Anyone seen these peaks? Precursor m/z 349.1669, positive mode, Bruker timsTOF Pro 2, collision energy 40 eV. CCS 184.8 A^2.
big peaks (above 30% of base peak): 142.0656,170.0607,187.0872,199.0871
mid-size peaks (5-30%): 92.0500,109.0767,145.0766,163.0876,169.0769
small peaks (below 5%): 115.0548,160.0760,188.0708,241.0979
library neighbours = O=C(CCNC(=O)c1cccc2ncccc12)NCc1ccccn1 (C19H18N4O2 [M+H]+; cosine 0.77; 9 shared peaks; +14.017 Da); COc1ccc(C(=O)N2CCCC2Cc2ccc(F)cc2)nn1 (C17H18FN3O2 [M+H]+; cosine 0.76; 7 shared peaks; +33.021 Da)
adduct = [M+H]+
candidate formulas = C13H26F2O8 (+0.1 ppm), C20H20N4O2 (+2.9 ppm), C15H20F4N4O (+6.6 ppm), C11H23F3N4O5 (-7.0 ppm); 60 CHNOPSFCl formulas within 10 ppm
formula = C20H20N4O2
fragments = 199.0871 C12H11N2O+, 187.0872 C11H11N2O+, 170.0607 C11H8NO+, 142.0656 C10H8N+, 92.0500 C6H6N+
rdbe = 13
smiles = c1cccc2c(C)cc(C(=O)NCCC(=O)NCc3ccccn3)nc12
name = 3-[(4-methylquinolin-2-yl)formamido]-N-[(pyridin-2-yl)methyl]propanamide
